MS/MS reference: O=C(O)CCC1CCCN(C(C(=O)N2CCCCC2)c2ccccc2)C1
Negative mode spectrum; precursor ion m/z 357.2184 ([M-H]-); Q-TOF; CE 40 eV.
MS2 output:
[
(216.1398 1.00);
(244.1351 0.75);
(138.0914 0.07);
(272.1294 0.07);
(228.1400 0.05);
(77.0395 0.03)
]
